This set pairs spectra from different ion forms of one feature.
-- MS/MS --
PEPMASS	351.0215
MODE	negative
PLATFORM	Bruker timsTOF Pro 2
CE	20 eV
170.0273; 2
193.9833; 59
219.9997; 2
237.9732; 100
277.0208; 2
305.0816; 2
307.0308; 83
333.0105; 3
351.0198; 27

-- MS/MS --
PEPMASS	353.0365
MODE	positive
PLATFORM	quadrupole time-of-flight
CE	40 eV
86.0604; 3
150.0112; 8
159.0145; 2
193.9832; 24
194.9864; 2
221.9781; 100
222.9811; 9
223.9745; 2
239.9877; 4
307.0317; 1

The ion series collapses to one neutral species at 352.0288 from 351.0215 as [M-H]-, 352.0292 from 353.0365 as [M+H]+.
Neutral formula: C15H13ClN2O4S. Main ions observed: from the [M-H]- precursor, 307.0308 C14H12ClN2O2S-, 193.9833 C9H5ClNS-. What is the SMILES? c1(C(=O)N2CCOCC2C(=O)O)csc(-c2ccc(Cl)cc2)n1.
